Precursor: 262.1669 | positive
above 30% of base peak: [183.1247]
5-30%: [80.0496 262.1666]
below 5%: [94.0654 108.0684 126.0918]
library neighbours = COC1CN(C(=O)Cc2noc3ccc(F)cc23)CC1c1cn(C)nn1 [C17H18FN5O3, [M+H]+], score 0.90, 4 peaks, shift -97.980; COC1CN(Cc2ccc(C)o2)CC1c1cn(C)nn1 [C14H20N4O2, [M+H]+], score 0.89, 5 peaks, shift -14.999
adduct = [M+H]+
neutral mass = 261.1590
candidate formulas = C10H20FN5O2 (-1.8 ppm), C13H19N5O (+2.5 ppm), C13H27NS2 (+4.3 ppm); 7 CHNOPSFCl formulas within 10 ppm
formula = C13H19N5O
fragments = 183.1247 C8H15N4O+, 108.0684 C6H8N2+, 80.0496 C5H6N+
smiles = COC1CN(Cc2cc[nH]c2)CC1c1cn(C)nn1
name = 4-[(3S,4S)-4-methoxy-1-[(1H-pyrrol-3-yl)methyl]pyrrolidin-3-yl]-1-methyl-1H-1,2,3-triazole
instrument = Bruker timsTOF Pro 2
collision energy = 20 eV
ccs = 158.6
